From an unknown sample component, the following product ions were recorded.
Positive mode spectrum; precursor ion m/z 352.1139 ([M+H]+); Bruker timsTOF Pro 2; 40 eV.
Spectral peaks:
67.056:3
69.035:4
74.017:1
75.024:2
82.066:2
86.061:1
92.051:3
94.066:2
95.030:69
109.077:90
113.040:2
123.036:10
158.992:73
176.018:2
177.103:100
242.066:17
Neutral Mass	351.1053
Precursor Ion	C16H19FN3O3S+
Fragments	242.066 C11H13FNO2S+; 158.992 C6H4FO2S+; 95.030 C6H4F+; 67.056 C5H7+
Formula	C16H18FN3O3S
Rdbe	9
Groups	sulfonamide, benzene ring, aryl fluoride
Smiles	O=S(=O)(NC1(c2noc(C3CC3)n2)CCCC1)c1ccc(F)cc1
